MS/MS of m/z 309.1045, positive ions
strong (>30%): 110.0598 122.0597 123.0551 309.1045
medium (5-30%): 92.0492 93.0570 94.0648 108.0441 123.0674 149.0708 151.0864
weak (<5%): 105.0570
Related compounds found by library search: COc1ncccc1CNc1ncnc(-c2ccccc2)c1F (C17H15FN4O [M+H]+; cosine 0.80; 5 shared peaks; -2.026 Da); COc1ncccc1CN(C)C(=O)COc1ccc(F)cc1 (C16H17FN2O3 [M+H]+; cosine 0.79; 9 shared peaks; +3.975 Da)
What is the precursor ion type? [M+H]+
Formula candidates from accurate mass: C15H14F2N2O3 (-0.1 ppm), C20H17ClO (+1.4 ppm), C19H17O2P (+2.0 ppm), C9H15F2N6O2P (+3.3 ppm); 29 CHNOPSFCl formulas within 5 ppm
Which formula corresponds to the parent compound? C15H14F2N2O3
Interpreted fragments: 149.0708 C8H9N2O+, 123.0551 C6H7N2O+, 122.0597 C7H8NO+, 110.0598 C6H8NO+, 94.0648 C6H8N+
Which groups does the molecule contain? amide, methoxy, benzene ring, pyridine, aryl fluoride
What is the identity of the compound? 2-(3,4-DIFLUOROPHENOXY)-N-[(2-METHOXYPYRIDIN-3-YL)METHYL]ACETAMIDE
2D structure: COc1ncccc1CNC(=O)COc1ccc(F)c(F)c1
Which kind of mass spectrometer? Orbitrap ID-X
Energy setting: merged NCE 20/30/60
